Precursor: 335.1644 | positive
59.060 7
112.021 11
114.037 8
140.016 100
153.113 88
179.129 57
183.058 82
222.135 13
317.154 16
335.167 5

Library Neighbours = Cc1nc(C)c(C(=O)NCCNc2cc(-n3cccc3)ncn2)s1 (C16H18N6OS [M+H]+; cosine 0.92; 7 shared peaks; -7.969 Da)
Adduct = [M+H]+
Neutral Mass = 334.1576
Formula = C15H22N6OS
Smiles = CCNc1cc(NCCNC(=O)c2sc(C)nc2C)nc(C)n1
Instrument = Orbitrap ID-X
Collision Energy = NCE 45
